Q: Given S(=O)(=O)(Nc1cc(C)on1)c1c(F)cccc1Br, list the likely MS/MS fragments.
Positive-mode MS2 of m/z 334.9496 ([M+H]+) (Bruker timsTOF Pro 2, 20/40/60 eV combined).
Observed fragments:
94.0219; 470 <C6H3F+> / 97.0399; 544 <C4H5N2O+> / 98.0478; 291 <C4H6N2O+> / 172.9407; 457 <C6H3BrF+> / 239.9462; 209 / 334.9499; 999 <C10H9BrFN2O3S+>
Ion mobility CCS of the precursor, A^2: 155.7
